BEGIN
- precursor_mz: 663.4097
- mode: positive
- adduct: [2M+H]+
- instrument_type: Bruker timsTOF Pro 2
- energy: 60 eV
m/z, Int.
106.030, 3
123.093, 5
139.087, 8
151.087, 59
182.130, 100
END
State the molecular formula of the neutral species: C17H25N5O2. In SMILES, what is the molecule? Cc1n[nH]c(C)c1C1COCCN1Cc1ccc(C(=O)N(C)C)[nH]1.
